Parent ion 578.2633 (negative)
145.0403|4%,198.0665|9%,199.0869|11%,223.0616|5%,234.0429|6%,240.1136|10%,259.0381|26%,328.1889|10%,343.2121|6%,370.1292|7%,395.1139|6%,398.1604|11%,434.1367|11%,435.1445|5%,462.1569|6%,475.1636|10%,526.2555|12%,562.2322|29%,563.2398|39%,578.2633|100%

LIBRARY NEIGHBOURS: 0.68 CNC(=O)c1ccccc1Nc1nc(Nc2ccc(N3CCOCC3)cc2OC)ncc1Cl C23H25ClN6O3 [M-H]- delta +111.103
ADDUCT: [M-H]-
FORMULA: C30H38ClN7O3
FRAGMENTS: 563.2398 C29H34ClN7O3-; 562.2322 C29H33ClN7O3-; 526.2555 C29H32N7O3-; 398.1604 C23H20N5O2-; 240.1136 C14H14N3O-
CLASS: Benzene and substituted derivatives
SMILES: CNC(=O)c1ccccc1Nc1nc(Nc2ccc3c(c2OC)CCCC(N2CCN(CCO)CC2)C3)ncc1Cl
INSTRUMENT: Orbitrap ID-X
COLLISION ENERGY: stepped or merged NCE 20/45/60
